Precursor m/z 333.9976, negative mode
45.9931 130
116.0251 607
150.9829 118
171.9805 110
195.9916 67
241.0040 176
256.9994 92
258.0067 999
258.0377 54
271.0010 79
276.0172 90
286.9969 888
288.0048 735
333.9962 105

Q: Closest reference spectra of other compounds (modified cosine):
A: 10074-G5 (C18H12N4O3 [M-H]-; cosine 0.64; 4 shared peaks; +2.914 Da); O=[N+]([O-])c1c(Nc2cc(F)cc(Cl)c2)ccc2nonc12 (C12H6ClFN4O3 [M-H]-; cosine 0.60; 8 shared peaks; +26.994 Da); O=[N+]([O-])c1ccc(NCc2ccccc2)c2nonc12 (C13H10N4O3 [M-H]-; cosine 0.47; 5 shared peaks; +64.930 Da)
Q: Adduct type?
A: [M-H]-
Q: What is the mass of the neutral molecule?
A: 335.0057
Q: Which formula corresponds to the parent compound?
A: C12H6ClN5O5
Q: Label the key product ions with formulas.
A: 288.0048 C12H5ClN4O3-; 286.9969 C12H4ClN4O3-; 258.0067 C12H5ClN3O2-
Q: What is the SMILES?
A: O=[N+]([O-])c1cc(Nc2ccc3nonc3c2[N+](=O)[O-])ccc1Cl
Q: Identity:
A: HIF-2alpha-IN-3
Q: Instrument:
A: Orbitrap ID-X
Q: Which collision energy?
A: NCE 30
